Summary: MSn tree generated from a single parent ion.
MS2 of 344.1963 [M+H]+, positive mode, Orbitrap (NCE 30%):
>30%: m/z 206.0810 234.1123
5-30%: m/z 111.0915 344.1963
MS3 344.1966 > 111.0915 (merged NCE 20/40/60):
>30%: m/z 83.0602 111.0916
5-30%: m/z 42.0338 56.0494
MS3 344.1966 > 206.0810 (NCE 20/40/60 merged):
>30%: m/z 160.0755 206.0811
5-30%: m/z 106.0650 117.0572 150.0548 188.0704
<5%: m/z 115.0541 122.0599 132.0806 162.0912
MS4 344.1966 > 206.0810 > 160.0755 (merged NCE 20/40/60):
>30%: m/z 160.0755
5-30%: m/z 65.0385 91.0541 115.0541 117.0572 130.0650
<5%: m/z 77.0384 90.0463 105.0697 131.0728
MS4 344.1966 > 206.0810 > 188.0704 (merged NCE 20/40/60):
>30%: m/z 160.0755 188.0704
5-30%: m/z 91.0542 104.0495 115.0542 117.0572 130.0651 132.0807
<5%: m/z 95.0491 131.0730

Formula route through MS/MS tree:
C19H26N3O3+ -(C13H15NO3)-> C6H11N2+
C19H26N3O3+ -(C8H14N2)-> C11H12NO3+ -(CH2O2)-> C10H10NO+
C19H26N3O3+ -(C8H14N2)-> C11H12NO3+ -(H2O)-> C11H10NO2+
{"formula": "C19H25N3O3", "name": "ethyl 4-(1-ethyl-5-methyl-1H-pyrazol-4-yl)-2-methyl-5-oxo-1,4,5,6,7,8-hexahydro-3-quinolinecarboxylate", "smiles": "CCOC(=O)C1=C(C)NC2=C(C(=O)CCC2)C1c1cnn(CC)c1C"}
